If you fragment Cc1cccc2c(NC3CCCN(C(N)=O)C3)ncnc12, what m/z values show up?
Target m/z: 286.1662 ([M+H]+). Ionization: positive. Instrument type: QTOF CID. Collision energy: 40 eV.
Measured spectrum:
peak_mz=82.0662 rel=0.03 annotation=C5H8N+, peak_mz=84.0816 rel=0.28 annotation=C5H10N+, peak_mz=116.0498 rel=0.04, peak_mz=127.0874 rel=0.20 annotation=C6H11N2O+, peak_mz=143.0610 rel=0.22 annotation=C9H7N2+, peak_mz=145.0767 rel=0.10 annotation=C9H9N2+, peak_mz=157.0643 rel=0.06, peak_mz=160.0876 rel=0.68 annotation=C9H10N3+, peak_mz=172.0877 rel=0.51 annotation=C10H10N3+, peak_mz=183.0792 rel=0.02, peak_mz=184.0878 rel=0.12 annotation=C11H10N3+, peak_mz=186.1031 rel=0.03 annotation=C11H12N3+, peak_mz=198.1032 rel=0.66 annotation=C12H12N3+, peak_mz=209.1075 rel=0.03 annotation=C14H13N2+, peak_mz=211.1110 rel=0.07, peak_mz=226.1344 rel=1.00 annotation=C14H16N3+, peak_mz=243.1609 rel=0.04 annotation=C14H19N4+, peak_mz=269.1406 rel=0.93 annotation=C15H17N4O+
